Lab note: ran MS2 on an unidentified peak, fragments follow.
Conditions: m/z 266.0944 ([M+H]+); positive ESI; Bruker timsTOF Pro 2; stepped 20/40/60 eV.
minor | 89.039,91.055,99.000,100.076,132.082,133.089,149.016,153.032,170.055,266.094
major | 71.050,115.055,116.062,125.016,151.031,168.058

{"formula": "C14H16ClNO2", "smiles": "O1CCCC1C(=O)NC1CC1c1cccc(Cl)c1"}
